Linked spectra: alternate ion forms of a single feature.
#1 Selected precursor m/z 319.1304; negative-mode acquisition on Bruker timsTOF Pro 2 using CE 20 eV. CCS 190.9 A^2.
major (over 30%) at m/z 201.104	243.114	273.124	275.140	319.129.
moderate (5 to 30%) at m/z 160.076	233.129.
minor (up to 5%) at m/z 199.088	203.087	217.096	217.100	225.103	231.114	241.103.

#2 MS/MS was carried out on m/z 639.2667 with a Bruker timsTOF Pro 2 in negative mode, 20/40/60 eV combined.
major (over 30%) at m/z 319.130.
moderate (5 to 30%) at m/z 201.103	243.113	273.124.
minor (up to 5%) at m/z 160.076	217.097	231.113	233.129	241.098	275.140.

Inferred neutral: 320.1377 from 319.1304 as [M-H]-, 320.1370 from 639.2667 as [2M-H]-
Formula	C16H20N2O5
Fragments	from the [M-H]- precursor, 275.140 C15H19N2O3-, 273.124 C15H17N2O3-, 243.114 C14H15N2O2-, 201.104 C12H13N2O-, 160.076 C10H10NO-
Smiles	COCCN(CC(=O)O)C(=O)c1ccc2c(c1)CCN2C(C)=O
